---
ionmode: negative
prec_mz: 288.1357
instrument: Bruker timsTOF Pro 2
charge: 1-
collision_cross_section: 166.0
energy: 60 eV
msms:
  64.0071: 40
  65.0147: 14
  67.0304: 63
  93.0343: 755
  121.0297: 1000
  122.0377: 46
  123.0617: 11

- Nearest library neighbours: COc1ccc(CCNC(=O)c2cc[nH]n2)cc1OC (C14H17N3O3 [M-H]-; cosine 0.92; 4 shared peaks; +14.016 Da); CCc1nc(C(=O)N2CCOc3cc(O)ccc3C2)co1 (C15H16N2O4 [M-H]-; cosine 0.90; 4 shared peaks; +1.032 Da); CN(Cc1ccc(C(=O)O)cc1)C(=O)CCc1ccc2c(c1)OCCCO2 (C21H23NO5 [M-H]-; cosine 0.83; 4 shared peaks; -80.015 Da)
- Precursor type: [M-H]-
- Possible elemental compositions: C15H19N3O3 (+1.2 ppm), C11H23F3NO2P (+3.9 ppm), C10H20ClN7O (+4.1 ppm), C14H24ClNO3 (-5.2 ppm); 19 CHNOPSFCl formulas within 10 ppm
- Formula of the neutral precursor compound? C15H19N3O3
- Which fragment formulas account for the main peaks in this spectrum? 121.0297 C7H5O2-, 93.0343 C6H5O-, 67.0304 C3H3N2-
- Translate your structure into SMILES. COc1cc(CCNC(=O)CCn2cccn2)ccc1O
- Assigned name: N-[2-(4-hydroxy-3-methoxyphenyl)ethyl]-3-(1H-pyrazol-1-yl)propanamide
